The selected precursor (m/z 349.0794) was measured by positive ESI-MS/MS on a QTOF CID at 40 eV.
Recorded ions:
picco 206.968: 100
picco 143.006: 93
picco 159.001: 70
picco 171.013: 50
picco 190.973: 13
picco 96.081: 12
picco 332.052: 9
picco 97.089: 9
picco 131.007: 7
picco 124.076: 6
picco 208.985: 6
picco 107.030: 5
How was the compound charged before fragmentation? [M+H]+. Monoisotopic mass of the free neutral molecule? 348.0711. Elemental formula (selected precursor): C14H19ClFN2O3S+. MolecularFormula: C14H18ClFN2O3S. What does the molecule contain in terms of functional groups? amide; sulfonamide; benzene ring; piperidine; aryl fluoride; aryl chloride. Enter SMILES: N1(S(=O)(=O)c2cc(C)c(F)cc2Cl)CCCC(CC(N)=O)C1. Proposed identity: 2-[1-(2-chloro-4-fluoro-5-methylbenzenesulfonyl)piperidin-3-yl]acetamide.
